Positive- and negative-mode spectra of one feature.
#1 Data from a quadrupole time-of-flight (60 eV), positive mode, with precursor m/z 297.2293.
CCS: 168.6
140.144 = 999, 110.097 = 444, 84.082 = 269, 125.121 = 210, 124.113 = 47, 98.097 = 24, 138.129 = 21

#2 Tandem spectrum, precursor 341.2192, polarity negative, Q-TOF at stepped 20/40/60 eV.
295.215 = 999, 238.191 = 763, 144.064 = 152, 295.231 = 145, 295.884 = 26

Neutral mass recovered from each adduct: 296.2220 from 297.2293 as [M+H]+, 296.2210 from 341.2192 as [M+HCOO]-.
Provide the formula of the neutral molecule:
C15H28N4O2
Key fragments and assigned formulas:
from the [M+HCOO]- precursor, 295.215 C15H27N4O2-, 238.191 C13H24N3O-
2D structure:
CNC(=O)NC1CN(C(=O)C(C(C)C)N2CCCCC2)C1
What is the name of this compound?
3-methyl-1-{1-[3-methyl-2-(piperidin-1-yl)butanoyl]azetidin-3-yl}urea
